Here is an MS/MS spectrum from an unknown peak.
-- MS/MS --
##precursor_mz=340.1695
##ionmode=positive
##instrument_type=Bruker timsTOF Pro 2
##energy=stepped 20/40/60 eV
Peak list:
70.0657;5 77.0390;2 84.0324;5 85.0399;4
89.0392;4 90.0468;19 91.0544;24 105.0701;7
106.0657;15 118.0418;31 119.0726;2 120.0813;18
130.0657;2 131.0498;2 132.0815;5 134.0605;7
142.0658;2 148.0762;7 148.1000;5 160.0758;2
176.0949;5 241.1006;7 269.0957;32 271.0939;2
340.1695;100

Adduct [M+H]+ -> M = 340.1695 - 1.0073 = 339.1622 Da
Taking C16H25N3O3S from the 41 candidates at 10 ppm (+1.7 ppm error, RDBE 6).
Assigned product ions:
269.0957 C12H17N2O3S+, loss of pyrrolidine (C4H9N)
241.1006 C11H17N2O2S+, loss of C5H9NO
148.1000 C9H12N2+, loss of C7H14NO3S
148.0762 C9H10NO+, loss of C7H16N2O2S
134.0605 C8H8NO+, loss of C8H18N2O2S
120.0813 C8H10N+, loss of C8H16N2O3S
106.0657 C7H8N+, loss of C9H18N2O3S
91.0544 C7H7+, loss of C9H19N3O3S; benzyl/tropylium
90.0468 C7H6+, loss of C9H20N3O3S
Structural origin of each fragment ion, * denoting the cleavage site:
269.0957 *Cc1ccc(C(=O)NCCNS(=O)(=O)CC)cc1
91.0544 *Cc1ccc(*)cc1
90.0468 *Cc1ccc(*)cc1
Taken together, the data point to C1CCN(Cc2ccc(C(=O)NCCNS(=O)(=O)CC)cc2)C1 (C16H25N3O3S).
